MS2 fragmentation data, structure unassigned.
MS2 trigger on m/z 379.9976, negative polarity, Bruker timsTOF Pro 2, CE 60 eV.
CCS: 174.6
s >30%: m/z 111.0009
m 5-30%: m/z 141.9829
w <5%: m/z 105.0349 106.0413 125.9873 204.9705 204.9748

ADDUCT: [M-H]-
FORMULA: C14H11ClF3NO4S
SMILES: COc1ccc(S(=O)(=O)Nc2cc(C(F)(F)F)ccc2O)cc1Cl
